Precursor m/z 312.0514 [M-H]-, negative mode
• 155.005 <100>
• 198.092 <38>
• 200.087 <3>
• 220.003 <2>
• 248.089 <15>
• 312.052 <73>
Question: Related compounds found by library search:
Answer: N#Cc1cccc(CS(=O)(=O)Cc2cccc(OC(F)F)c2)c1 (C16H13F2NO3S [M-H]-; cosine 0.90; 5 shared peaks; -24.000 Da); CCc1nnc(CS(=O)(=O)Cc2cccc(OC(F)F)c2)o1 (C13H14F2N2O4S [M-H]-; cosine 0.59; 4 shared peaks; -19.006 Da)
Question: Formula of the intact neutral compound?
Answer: C14H13F2NO3S
Question: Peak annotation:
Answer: 155.005 C6H5NO2S-
Question: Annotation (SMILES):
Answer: O=S(=O)(Cc1ccncc1)Cc1cccc(OC(F)F)c1
Question: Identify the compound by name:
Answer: 4-({[3-(difluoromethoxy)phenyl]methanesulfonyl}methyl)pyridine
Question: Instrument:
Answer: Bruker timsTOF Pro 2
Question: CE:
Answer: 20 eV
Question: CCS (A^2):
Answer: 159.7
